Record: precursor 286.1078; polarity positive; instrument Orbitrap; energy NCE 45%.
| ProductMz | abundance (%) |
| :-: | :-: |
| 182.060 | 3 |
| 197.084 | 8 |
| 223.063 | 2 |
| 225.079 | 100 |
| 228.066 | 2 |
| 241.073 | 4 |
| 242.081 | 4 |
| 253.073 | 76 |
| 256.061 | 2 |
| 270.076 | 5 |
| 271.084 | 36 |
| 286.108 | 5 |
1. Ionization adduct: [M+H]+
2. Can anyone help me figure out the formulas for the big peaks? 271.084 C15H13NO4+; 270.076 C15H12NO4+; 253.073 C15H11NO3+; 225.079 C14H11NO2+; 197.084 C13H11NO+
3. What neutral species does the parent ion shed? CH3 (a methyl radical) to 271.084
4. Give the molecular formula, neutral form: C16H15NO4
5. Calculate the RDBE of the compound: 10
6. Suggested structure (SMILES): COc1cc2c(c(OC)c1O)c(=O)c1ccccc1n2C
7. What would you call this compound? 1,3-dimethoxy-2-hydroxy-10-methyl-9(10h)-acridinone
